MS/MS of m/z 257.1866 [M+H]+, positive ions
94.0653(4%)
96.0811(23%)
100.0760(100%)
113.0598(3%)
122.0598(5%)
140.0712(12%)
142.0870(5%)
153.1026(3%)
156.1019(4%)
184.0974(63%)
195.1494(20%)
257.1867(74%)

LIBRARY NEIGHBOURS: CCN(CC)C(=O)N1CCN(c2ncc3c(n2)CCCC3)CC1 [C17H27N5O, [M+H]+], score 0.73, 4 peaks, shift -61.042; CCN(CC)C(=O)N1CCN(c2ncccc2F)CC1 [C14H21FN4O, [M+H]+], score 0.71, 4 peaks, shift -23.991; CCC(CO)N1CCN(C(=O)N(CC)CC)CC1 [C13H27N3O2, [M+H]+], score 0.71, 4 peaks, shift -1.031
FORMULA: C13H24N2O3
FRAGMENTS: 184.0974 C9H14NO3+, 100.0760 C5H10NO+, 96.0811 C6H10N+
SMILES: CC(C)N(C)C(=O)N1CCC2(CC1)COCCO2
INSTRUMENT: Bruker timsTOF Pro 2
COLLISION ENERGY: 20/40/60 eV combined
CCS: 156.8
